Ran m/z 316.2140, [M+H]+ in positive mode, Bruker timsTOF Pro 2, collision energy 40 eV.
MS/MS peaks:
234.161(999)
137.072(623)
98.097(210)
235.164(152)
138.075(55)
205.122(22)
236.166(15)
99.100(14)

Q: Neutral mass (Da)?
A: 315.2059
Q: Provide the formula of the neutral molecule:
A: C17H25N5O
Q: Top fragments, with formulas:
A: 234.161 C13H20N3O+; 137.072 C7H9N2O+; 98.097 C6H12N+
Q: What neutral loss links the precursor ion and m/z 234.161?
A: C4H6N2
Q: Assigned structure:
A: CCCc1cc(C(=O)N2CCCCC2Cn2cc(C)cn2)[nH]n1
